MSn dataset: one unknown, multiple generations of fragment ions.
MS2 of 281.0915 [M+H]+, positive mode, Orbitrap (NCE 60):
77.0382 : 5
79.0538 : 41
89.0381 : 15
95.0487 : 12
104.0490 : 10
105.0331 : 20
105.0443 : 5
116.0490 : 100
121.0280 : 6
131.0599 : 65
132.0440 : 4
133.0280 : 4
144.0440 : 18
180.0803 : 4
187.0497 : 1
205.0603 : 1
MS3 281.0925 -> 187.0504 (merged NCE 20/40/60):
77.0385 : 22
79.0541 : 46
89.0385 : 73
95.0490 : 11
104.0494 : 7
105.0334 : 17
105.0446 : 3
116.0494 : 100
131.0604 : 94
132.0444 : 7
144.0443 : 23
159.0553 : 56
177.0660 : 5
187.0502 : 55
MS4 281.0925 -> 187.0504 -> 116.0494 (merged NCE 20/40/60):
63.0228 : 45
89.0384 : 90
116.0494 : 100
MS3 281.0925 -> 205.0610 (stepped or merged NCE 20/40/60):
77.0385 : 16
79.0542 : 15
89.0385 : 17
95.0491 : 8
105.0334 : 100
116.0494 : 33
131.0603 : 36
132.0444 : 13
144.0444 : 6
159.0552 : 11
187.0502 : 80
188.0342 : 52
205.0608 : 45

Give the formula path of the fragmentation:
C16H13N2O3+ -(C6H6O)-> C10H7N2O2+ -(C2HNO2)-> C8H6N+
C16H13N2O3+ -(C6H4)-> C10H9N2O3+
Formula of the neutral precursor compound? C16H12N2O3. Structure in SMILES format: c1cccc(-c2nc(C(N)=O)c(Oc3ccccc3)o2)c1.
